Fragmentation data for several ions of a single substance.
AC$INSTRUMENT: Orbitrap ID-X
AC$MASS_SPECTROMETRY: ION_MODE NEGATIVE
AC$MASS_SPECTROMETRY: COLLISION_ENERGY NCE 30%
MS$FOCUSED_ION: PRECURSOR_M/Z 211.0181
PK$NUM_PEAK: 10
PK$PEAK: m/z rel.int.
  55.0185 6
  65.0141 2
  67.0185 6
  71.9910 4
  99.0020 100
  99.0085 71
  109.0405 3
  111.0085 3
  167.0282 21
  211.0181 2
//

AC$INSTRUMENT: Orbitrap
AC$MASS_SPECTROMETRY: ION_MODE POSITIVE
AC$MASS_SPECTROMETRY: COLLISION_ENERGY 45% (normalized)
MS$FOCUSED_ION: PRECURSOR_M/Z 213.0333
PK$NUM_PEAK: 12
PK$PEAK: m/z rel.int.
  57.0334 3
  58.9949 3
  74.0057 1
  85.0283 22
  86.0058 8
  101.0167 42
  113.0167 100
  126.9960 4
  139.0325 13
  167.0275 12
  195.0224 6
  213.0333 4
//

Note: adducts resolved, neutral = 212.0254 from 211.0181 as [M-H]-, 212.0260 from 213.0333 as [M+H]+.
1. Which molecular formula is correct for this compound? C8H8N2O3S
2. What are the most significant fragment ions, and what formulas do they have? from the [M+H]+ precursor, 167.0275 C7H7N2OS+, 139.0325 C6H7N2S+, 113.0167 C4H5N2S+, 101.0167 C3H5N2S+, 85.0283 C4H5O2+
3. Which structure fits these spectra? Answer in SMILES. O=C(O)C1CC(=O)N(c2nccs2)C1
